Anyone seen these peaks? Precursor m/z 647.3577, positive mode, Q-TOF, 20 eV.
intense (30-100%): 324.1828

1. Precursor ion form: [2M+H]+
2. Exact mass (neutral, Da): 323.1746
3. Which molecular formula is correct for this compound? C18H21N5O
4. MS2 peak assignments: 324.1828 C18H22N5O+
